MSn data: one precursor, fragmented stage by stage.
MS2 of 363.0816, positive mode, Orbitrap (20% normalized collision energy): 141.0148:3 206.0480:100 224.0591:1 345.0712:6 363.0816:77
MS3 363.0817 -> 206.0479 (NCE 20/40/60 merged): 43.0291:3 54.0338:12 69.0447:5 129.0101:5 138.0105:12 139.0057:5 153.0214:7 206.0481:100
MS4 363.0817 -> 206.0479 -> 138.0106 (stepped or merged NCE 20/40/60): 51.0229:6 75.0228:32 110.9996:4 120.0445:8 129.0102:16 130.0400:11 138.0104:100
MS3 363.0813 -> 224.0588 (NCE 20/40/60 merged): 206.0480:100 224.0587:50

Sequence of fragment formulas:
C17H14ClF2N4O+ -(C7H5F2NO)-> C10H9ClN3+
Q: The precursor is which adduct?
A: [M+H]+
Q: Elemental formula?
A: C17H13ClF2N4O
Q: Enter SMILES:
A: Fc1cc(F)cc(C(=O)NCCc2nc(-c3ccc(Cl)cc3)n[nH]2)c1
